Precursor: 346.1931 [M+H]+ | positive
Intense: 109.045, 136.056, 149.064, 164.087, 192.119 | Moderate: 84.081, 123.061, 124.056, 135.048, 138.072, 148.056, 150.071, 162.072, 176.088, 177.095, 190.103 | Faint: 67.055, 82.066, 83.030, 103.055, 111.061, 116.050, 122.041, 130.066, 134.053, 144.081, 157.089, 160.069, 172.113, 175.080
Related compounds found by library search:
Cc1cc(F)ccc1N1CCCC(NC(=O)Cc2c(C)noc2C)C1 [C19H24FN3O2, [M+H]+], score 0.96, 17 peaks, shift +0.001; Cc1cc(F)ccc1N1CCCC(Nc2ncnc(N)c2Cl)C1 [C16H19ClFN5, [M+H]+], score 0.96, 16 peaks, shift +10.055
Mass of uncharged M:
345.1853
Formulas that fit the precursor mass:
C10H27N5O8 (-0.4 ppm), C19H24FN3O2 (+1.6 ppm), C9H25F2N9OS (-3.7 ppm), C12H29FN3O5P (+8.5 ppm); 39 CHNOPSFCl formulas within 10 ppm
What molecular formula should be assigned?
C19H24FN3O2
Any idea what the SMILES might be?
Cc1cc(F)ccc1N1CCCC(N2C(=O)NC3(CCCC3)C2=O)C1
MS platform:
Bruker timsTOF Pro 2
Collision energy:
60 eV
CCS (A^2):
181.5
